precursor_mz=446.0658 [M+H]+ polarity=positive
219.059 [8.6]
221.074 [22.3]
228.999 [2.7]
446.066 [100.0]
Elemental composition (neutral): C17H15ClF3N5O2S. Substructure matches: amide; thiophene; pyrazole; pyrimidine; trifluoromethyl; aryl chloride. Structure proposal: Cc1nc2sc3c(c2c(=O)n1NC(=O)c1nn(C)c(C(F)(F)F)c1Cl)CCCC3. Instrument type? Orbitrap ID-X. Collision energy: NCE 20%.
